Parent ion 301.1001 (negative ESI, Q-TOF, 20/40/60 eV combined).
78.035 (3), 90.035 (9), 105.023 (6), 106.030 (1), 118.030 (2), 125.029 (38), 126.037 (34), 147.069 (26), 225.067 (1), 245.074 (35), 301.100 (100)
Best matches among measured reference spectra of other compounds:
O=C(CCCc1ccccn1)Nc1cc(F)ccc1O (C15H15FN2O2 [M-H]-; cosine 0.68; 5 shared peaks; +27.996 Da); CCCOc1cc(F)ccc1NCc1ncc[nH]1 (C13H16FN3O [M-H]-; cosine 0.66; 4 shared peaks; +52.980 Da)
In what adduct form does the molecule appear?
[M-H]-
Monoisotopic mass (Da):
302.1067
Possible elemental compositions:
C16H15FN2O3 (+2.3 ppm), C10H16FN6O2P (+5.8 ppm), C14H15ClN6 (+9.0 ppm); 50 CHNOPSFCl formulas within 10 ppm
Q: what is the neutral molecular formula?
C16H15FN2O3
The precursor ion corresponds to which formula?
C16H14FN2O3-
Q: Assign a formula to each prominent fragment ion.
245.074 C13H10FN2O2-; 147.069 C9H9NO-; 126.037 C6H5FNO-; 125.029 C6H4FNO-; 105.023 C6H3NO-; 90.035 C6H4N-; 78.035 C5H4N-
Total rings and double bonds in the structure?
10
Assigned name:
N-(2-fluoro-4-hydroxyphenyl)-3-propanamidobenzamide
Molecular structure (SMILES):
CCC(=O)Nc1cccc(C(=O)Nc2ccc(O)cc2F)c1
